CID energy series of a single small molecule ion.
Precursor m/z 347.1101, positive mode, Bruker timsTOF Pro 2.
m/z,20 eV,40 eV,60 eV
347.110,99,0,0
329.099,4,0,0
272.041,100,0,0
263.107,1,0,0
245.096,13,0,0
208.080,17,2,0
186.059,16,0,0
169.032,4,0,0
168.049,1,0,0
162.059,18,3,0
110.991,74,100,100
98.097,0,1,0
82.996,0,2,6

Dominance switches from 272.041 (C11H14NO3S2+) to 110.991 (C5H3OS+) across the collision energy range.
Q: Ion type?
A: [M+H]+
Q: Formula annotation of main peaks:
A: 272.041 C11H14NO3S2+, 245.096 C10H17N2O3S+, 208.080 C11H14NOS+, 186.059 C8H12NO2S+, 162.059 C6H12NO2S+, 110.991 C5H3OS+
Q: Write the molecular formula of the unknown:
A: C14H22N2O4S2
Q: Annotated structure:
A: CC(O)CNS(=O)(=O)CC1CCCN(C(=O)c2cccs2)C1
